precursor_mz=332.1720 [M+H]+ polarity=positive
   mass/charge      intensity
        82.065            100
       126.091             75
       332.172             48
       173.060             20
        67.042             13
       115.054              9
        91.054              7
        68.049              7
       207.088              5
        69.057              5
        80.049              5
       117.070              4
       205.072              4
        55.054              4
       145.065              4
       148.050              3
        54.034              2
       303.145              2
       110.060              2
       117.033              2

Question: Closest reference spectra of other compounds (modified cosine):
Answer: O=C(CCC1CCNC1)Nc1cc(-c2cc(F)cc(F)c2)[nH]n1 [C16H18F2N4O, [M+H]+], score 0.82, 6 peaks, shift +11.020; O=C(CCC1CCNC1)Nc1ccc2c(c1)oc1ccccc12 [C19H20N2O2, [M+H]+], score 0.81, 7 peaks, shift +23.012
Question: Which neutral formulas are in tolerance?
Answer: C16H21N5O3 (+0.9 ppm), C13H25ClF3N3O (+2.7 ppm), C15H25NO7 (+4.9 ppm); 19 CHNOPSFCl formulas within 5 ppm
Question: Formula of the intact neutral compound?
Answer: C16H21N5O3
Question: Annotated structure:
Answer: Cn1c(=O)c2cc(NC(=O)CCC3CCNC3)cnc2n(C)c1=O
Question: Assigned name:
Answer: N-{1,3-dimethyl-2,4-dioxo-1H,2H,3H,4H-pyrido[2,3-d]pyrimidin-6-yl}-3-(pyrrolidin-3-yl)propanamide
Question: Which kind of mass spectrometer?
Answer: Orbitrap ID-X, MSn scans merged into one pseudo-MS2
Question: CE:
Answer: NCE 20/30/40/60 merged
